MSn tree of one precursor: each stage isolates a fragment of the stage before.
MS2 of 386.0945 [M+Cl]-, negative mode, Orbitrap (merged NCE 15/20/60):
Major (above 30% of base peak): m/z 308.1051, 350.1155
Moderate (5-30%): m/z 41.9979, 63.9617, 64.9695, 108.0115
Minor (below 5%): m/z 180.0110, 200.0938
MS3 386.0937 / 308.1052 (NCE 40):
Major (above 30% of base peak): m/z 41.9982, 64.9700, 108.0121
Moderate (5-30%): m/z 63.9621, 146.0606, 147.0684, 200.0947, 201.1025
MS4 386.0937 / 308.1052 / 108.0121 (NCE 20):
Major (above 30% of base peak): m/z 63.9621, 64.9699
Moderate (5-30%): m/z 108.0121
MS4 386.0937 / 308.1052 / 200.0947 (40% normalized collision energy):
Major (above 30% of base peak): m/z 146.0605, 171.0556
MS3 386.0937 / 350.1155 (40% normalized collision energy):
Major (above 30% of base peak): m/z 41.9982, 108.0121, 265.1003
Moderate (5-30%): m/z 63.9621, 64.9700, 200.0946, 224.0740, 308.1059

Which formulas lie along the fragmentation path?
C16H21ClN3O4S-, minus ClH gives C16H20N3O4S-
Q: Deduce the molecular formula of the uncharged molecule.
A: C16H21N3O4S
Q: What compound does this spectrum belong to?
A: N-{3-ETHYL-4-[3-(ETHYLSULFAMOYL)-4-METHYLPHENYL]-1,2-OXAZOL-5-YL}ACETAMIDE
Q: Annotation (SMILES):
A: CCNS(=O)(=O)c1cc(-c2c(CC)noc2NC(C)=O)ccc1C
